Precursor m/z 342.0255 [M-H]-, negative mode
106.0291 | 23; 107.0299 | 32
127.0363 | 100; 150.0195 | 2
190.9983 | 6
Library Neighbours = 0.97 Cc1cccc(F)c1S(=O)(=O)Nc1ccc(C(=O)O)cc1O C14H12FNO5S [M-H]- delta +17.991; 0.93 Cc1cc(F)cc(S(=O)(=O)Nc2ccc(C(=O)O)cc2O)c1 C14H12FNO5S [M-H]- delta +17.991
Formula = C14H11F2NO5S
Precursor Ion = C14H10F2NO5S-
Rdbe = 9
Smiles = Oc1cc(C(=O)O)ccc1NS(=O)(=O)c1cc(C)c(F)cc1F
Instrument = Bruker timsTOF Pro 2
Collision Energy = 40 eV
Ccs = 179.7
